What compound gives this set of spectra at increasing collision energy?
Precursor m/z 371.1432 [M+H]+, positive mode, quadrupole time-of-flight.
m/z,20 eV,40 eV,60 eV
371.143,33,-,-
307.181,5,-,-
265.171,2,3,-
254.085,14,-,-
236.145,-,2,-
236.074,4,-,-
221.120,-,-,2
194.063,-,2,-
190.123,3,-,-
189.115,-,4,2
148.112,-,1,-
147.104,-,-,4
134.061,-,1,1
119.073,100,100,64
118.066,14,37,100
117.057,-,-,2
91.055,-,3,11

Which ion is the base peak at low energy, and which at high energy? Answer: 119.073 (C8H9N+) and 118.066 (C8H8N+), respectively.
{"formula": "C20H22N2O3S", "smiles": "CC(=O)N1CCc2ccc(S(=O)(=O)N3CCc4ccccc43)cc2CC1"}
